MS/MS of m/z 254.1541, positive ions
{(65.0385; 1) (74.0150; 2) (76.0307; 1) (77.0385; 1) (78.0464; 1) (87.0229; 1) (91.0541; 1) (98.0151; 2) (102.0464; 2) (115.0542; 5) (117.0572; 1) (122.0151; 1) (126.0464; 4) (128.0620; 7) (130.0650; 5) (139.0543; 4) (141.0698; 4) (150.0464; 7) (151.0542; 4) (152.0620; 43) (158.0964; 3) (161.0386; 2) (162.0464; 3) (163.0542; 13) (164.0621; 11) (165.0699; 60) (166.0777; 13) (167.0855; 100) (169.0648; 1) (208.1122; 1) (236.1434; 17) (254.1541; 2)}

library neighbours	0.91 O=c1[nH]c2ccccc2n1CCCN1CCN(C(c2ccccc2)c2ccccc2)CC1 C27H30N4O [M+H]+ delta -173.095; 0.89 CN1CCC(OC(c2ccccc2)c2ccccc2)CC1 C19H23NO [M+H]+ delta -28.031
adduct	[M+H]+
candidate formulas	C9H21ClFN5 (-0.5 ppm), C17H19NO (+0.6 ppm), C7H17F2N7O (+2.2 ppm), C9H23N3O3S (+3.2 ppm); 5 CHNOPSFCl formulas within 5 ppm
formula	C17H19NO
neutral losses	H2O (water) to 236.1434
smiles	CC1C(O)CN1C(c1ccccc1)c1ccccc1
instrument	Orbitrap ID-X, MSn scans merged into one pseudo-MS2
collision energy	NCE 15/20/40/60 merged
